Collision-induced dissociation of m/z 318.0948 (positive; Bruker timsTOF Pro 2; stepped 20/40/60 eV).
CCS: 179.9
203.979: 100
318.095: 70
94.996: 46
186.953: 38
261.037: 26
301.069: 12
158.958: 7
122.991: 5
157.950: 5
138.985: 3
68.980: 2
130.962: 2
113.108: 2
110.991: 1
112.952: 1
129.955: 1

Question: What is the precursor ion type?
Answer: [M+H]+
Question: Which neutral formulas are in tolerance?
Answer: C12H11N7O4 (+0.9 ppm), C7H14F3N7O2S (-2.1 ppm), C12H19N3O3S2 (+2.3 ppm), C12H22ClF2NS2 (+7.9 ppm); 56 CHNOPSFCl formulas within 10 ppm
Question: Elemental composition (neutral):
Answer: C12H19N3O3S2
Question: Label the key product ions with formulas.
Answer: 203.979 C6H6NO3S2+; 186.953 C6H3O3S2+; 94.996 C5H3S+
Question: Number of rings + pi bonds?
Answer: 5
Question: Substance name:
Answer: 5-(3,5-dimethylpiperazine-1-carbonyl)-2-methylthiophene-3-sulfonamide
Question: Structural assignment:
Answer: Cc1sc(C(=O)N2CC(C)NC(C)C2)cc1S(N)(=O)=O
